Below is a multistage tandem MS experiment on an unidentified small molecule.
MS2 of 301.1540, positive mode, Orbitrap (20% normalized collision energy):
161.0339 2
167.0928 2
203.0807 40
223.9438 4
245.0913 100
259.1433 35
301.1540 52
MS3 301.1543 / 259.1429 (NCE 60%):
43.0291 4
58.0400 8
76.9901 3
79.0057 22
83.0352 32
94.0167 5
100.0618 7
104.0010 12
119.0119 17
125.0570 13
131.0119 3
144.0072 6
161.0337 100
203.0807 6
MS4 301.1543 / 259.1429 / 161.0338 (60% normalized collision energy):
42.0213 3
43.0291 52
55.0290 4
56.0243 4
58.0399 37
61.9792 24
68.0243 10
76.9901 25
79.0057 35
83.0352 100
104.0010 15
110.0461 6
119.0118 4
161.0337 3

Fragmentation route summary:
C12H22ClN6O+, minus C2H2O gives C10H20ClN6+
{"adduct": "[M+H]+", "formula": "C12H21ClN6O", "smiles": "CCCCN(NC(C)=O)c1nc(Cl)nc(NC(C)C)n1"}
